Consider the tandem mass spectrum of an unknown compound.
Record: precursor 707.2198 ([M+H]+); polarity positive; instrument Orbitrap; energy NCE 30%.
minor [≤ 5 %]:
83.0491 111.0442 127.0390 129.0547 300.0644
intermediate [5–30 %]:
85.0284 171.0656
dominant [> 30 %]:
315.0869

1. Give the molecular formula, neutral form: C33H38O17
2. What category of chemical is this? Phenylpropanoids and polyketides > Flavonoids > Flavonoid glycosides
3. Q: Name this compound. Isolinariinn C
4. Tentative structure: COc1ccc(-c2cc(=O)c3c(O)c(OC)c(OC4OC(COC5OC(C)C(O)C(OC(C)=O)C5OC(C)=O)C(O)C(O)C4O)cc3o2)cc1
